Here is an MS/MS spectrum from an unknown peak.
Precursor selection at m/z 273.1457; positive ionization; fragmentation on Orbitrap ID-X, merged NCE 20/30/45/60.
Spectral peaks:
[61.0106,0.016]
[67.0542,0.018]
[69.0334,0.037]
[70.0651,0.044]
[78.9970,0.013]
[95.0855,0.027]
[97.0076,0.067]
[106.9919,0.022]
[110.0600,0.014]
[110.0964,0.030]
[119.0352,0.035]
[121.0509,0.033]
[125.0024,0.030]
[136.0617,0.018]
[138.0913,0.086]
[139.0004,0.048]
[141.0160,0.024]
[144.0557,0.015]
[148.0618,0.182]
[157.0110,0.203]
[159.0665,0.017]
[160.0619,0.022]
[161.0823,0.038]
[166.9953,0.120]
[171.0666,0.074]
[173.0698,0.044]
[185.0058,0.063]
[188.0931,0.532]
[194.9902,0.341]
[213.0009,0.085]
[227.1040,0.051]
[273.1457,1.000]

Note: [M+H]+ assumed; M = 273.1457 - 1.0073 = 272.1384 Da.
5 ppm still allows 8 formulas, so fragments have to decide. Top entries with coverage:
C13H16N6O -0.5 ppm, 60%
C8H16F4N6 +4.3 ppm, 35%
C10H17FN6O2 -4.7 ppm, 16%
m/z 138.0913 unexplained by C8H16F4N6; explained by C13H16N6O as C8H12NO+.
Record: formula C13H16N6O; mass accuracy -0.5 ppm; RDBE 9; chosen by fragment support.
Consistent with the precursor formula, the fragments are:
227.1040 C11H11N6+, loss of C2H6O
188.0931 C9H10N5+, loss of C4H7NO
171.0666 C9H7N4+, loss of C4H10N2O
148.0618 C6H6N5+, loss of C7H11NO
138.0913 C8H12NO+, loss of C5H5N5
Fragmentation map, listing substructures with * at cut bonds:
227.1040 *CCN(*)C1CCN(c2ncnc3nc[nH]c23)C1
188.0931 *C1CCN(c2ncnc3nc[nH]c23)C1
138.0913 *CCC(C*)N1CCCC1=O
Conclusion: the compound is O=C1CCCN1C1CCN(c2ncnc3nc[nH]c23)C1, formula C13H16N6O.
